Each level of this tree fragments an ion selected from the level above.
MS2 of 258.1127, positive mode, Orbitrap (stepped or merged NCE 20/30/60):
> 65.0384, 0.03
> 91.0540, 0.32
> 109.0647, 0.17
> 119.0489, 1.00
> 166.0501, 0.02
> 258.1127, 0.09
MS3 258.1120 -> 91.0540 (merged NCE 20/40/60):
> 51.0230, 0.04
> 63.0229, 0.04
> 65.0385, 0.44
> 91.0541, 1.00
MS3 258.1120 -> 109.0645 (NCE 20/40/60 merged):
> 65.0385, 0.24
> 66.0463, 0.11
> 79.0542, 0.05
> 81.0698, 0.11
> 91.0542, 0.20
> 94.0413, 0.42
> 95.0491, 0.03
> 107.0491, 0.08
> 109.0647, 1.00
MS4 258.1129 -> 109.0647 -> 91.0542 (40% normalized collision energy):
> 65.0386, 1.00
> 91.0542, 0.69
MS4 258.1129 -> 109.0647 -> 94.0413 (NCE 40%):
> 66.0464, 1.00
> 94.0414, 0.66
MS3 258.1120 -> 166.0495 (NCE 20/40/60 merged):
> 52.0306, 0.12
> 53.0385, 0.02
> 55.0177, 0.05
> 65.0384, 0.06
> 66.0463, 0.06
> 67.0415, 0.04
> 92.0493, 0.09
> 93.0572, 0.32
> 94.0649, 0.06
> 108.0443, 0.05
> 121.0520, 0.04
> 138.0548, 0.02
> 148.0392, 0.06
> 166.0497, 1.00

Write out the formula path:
C15H16NO3+ -(C8H9NO3)-> C7H7+
C15H16NO3+ -(C7H8)-> C8H8NO3+
{"adduct": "[M+H]+", "formula": "C15H15NO3", "class": "Carbonyl compounds", "smiles": "Cc1ccc(C(=O)c2ccc(CC(=O)O)n2C)cc1", "name": "tolmetin"}
